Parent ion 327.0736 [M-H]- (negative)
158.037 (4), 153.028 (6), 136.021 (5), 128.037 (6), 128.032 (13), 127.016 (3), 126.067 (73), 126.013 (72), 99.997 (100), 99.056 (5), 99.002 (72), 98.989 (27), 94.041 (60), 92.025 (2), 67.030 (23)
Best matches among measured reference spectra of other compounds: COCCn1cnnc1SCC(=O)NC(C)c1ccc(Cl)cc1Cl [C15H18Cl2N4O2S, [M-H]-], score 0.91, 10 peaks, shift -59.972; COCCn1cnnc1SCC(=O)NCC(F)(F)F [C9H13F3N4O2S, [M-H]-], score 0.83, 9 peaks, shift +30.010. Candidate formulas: C13H14F2N4O2S (+1.0 ppm), C12H21FO5S2 (-1.7 ppm), C9H18Cl2N6O3 (-2.6 ppm); 83 CHNOPSFCl formulas within 10 ppm. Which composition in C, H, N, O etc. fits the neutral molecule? C13H14F2N4O2S. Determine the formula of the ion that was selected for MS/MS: C13H13F2N4O2S-. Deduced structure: c1cc(F)c(NC(=O)CSc2nncn2CCOC)cc1F. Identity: N-(2,5-difluorophenyl)-2-{[4-(2-methoxyethyl)-4H-1,2,4-triazol-3-yl]sulfanyl}acetamide. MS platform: Bruker timsTOF Pro 2. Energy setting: 60 eV. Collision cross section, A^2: 168.0.
